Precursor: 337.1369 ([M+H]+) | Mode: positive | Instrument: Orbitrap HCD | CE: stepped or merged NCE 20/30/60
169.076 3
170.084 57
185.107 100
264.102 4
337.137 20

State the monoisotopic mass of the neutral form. 336.1296. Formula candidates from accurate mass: C20H20N2OS (0.0 ppm), C14H19F3N2O4 (-0.2 ppm), C11H24Cl2F2N4O (+0.3 ppm); 31 CHNOPSFCl formulas within 5 ppm. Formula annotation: C20H20N2OS. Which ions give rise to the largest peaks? 185.107 C12H13N2+, 170.084 C11H10N2+. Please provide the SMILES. CN=C(SCC(=O)c1ccccc1)c1c(C)n(C)c2ccccc12. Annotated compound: 2-oxo-2-phenylethyl N,1,2-trimethyl-1H-indole-3-carbimidothioate.
